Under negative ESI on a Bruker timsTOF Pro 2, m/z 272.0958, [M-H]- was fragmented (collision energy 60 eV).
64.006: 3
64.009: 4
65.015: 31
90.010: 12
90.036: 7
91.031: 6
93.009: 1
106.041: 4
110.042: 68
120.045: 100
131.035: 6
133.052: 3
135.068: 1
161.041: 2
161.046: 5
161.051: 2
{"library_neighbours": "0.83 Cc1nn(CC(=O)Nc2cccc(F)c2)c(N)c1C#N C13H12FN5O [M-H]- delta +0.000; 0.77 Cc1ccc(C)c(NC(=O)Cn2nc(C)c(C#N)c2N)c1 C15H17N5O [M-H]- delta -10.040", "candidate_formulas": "C13H12FN5O (+1.8 ppm), C9H17F2NO6 (+2.5 ppm), C12H17ClFN3O (-4.9 ppm), C16H11N5 (+6.0 ppm), C8H12F5N5 (+6.6 ppm); 24 CHNOPSFCl formulas within 10 ppm", "formula": "C13H12FN5O", "fragments": "161.046 C7H5N4O-, 133.052 C6H5N4-, 131.035 C6H3N4-, 120.045 C7H6NO-, 110.042 C6H5FN-, 106.041 C5H4N3-, 90.010 C4N3-", "smiles": "Cc1nn(CC(=O)Nc2ccc(F)cc2)c(N)c1C#N"}
